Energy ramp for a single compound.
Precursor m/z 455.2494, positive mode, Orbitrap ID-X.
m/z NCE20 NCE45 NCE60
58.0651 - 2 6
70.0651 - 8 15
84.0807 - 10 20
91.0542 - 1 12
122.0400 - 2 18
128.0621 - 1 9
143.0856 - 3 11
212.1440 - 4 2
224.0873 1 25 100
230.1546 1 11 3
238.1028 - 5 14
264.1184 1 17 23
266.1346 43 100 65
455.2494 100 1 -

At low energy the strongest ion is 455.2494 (C30H32FN2O+), but at high energy 224.0873 (C15H11FN+) outgrows it.
Adduct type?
[M+H]+
Elemental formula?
C30H31FN2O
Give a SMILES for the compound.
Fc1ccc(-n2cc(CCCCN3CCC4(CC3)OCc3ccccc34)c3ccccc32)cc1
Identify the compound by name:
Siramesine
